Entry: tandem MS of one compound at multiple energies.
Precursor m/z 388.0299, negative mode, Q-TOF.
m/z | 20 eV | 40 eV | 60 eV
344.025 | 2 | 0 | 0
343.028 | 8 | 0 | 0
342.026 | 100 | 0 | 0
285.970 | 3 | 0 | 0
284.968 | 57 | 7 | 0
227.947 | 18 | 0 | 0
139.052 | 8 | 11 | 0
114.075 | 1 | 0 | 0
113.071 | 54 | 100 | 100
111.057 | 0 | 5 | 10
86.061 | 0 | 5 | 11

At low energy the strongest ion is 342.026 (C13H14BrFN3O2-), but at high energy 113.071 (C5H9N2O-) outgrows it.
ADDUCT: [M+HCOO]-
FORMULA: C13H15BrFN3O2
SMILES: C=CCNC(=O)CNC(=O)NCc1cc(F)cc(Br)c1
